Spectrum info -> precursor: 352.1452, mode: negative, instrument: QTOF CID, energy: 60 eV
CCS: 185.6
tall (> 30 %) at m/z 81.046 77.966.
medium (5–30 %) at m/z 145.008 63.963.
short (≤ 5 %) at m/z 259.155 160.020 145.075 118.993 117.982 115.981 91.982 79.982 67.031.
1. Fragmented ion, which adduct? [M-H]-
2. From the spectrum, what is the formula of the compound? C15H23N5O3S
3. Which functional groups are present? sulfonamide, pyrazole
4. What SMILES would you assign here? Cc1nn(C)c(C)c1C1OCCC1CNS(=O)(=O)c1cnn(C)c1
